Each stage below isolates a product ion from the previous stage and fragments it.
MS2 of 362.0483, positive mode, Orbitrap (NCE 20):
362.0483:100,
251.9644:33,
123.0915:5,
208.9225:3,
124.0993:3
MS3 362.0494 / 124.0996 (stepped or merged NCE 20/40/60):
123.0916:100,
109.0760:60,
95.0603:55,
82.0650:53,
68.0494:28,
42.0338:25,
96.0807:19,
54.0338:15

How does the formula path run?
C14H18Cl2N3O2S+, minus C7H6Cl2NO2S gives C7H12N2+
What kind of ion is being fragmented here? [M+H]+
Which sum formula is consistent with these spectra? C14H17Cl2N3O2S
Structural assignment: CCn1ncc(CN(C)S(=O)(=O)c2cc(Cl)ccc2Cl)c1C
